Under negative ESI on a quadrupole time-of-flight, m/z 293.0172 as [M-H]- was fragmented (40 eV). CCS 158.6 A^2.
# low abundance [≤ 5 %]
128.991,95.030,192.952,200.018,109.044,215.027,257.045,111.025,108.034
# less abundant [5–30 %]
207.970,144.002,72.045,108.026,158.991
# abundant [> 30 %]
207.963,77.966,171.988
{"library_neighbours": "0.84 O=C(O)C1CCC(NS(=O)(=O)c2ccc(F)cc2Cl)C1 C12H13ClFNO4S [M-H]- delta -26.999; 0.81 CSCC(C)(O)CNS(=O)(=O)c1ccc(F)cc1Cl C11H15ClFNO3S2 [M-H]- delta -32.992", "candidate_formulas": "C10H12ClFN2O3S (+1.2 ppm), C15H9ClF2O2 (-4.9 ppm), C6H11ClF3N4O2P (-5.3 ppm), C11H4F6N2O (+5.8 ppm), C7H16ClO8P (-9.0 ppm); 74 CHNOPSFCl formulas within 10 ppm", "formula": "C10H12ClFN2O3S", "precursor_ion": "C10H11ClFN2O3S-", "fragments": "171.988 C6H3FNO2S-; 128.991 C6H3ClF-; 77.966 NO2S-; 72.045 C3H6NO-", "groups": "amide, sulfonamide, benzene ring, aryl fluoride, aryl chloride", "smiles": "CNC(=O)CCNS(=O)(=O)c1ccc(F)cc1Cl"}
